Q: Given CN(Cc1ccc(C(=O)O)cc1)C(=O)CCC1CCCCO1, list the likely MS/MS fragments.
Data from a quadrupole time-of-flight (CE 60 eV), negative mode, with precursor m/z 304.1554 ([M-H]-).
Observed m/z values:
       Product m/z relative abundance              label
            72.046               0.68            C3H6NO-
            83.086               0.08             C6H11-
            84.046               0.10            C4H6NO-
           140.108               1.00           C8H14NO-
